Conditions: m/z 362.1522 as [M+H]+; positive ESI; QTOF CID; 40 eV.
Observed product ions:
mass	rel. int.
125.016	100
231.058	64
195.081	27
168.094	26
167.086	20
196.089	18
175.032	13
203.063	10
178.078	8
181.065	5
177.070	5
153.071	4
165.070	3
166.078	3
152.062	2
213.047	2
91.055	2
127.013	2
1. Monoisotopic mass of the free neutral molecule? 361.1445
2. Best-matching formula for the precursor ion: C20H25ClNO3+
3. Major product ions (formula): 231.058 C14H12ClO+, 203.063 C13H12Cl+, 195.081 C14H11O+, 181.065 C13H9O+, 178.078 C14H10+, 168.094 C13H12+, 167.086 C13H11+, 125.016 C7H6Cl+
4. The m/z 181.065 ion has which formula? C13H9O+
5. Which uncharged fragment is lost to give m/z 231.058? C6H13NO2
6. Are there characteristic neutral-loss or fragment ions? 125.016 = chlorobenzyl
7. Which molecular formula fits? C20H24ClNO3
8. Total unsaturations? 9
9. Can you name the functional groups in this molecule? alcohol; secondary amine; benzene ring; aryl chloride
10. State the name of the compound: 4-{[({3-[(2-chlorophenyl)methoxy]phenyl}methyl)amino]methyl}oxan-4-ol
11. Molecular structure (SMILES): OC1(CNCc2cccc(OCc3ccccc3Cl)c2)CCOCC1
